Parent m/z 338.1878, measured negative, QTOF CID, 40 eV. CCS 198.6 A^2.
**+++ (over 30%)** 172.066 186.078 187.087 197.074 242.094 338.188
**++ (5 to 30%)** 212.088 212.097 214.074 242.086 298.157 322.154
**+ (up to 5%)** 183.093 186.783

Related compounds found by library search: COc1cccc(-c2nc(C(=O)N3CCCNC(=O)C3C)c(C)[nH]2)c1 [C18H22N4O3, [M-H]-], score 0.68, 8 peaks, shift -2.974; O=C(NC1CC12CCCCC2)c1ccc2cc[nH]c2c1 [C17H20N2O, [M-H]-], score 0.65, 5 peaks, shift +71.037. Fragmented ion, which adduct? [M-H]-. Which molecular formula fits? C20H25N3O2. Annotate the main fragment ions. 322.154 C19H20N3O2-, 298.157 C17H20N3O2-, 242.094 C13H12N3O2-, 214.074 C12H10N2O2-, 197.074 C12H9N2O-, 187.087 C11H11N2O-, 172.066 C10H8N2O-. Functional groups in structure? amide, methoxy, benzene ring, imidazole. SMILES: COc1cccc(-c2nc(C(=O)N(C3CCCC3)C3CC3)c(C)[nH]2)c1.
